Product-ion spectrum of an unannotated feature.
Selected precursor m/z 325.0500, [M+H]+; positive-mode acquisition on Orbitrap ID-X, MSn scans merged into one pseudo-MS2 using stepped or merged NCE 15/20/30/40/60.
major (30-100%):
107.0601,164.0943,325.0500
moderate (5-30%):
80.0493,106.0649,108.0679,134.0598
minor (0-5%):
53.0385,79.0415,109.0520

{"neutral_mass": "324.0432", "formula": "C15H14Cl2N2O2", "smiles": "CC(Oc1ccc(Cl)cc1Cl)C(=O)NCc1ccncc1"}
